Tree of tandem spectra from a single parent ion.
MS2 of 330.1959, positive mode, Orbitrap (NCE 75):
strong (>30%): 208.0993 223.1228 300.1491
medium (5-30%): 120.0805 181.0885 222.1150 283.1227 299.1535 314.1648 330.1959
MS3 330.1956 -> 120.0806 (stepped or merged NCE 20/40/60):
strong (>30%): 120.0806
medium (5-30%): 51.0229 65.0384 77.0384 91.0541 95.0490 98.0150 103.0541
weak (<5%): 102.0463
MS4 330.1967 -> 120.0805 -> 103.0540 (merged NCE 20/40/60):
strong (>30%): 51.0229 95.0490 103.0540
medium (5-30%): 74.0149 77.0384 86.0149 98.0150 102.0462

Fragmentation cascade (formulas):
C22H24N3+ -(C14H14N2)-> C8H10N+ -(H3N)-> C8H7+
- What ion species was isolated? [M+H]+
- Elemental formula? C22H23N3
- Class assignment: Benzene and substituted derivatives
- Inferred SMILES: CC1=CC(=C(c2ccc(N)c(C)c2)c2ccc(N)c(C)c2)C=CC1=N
- Exam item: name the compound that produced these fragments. new fuchsin free base
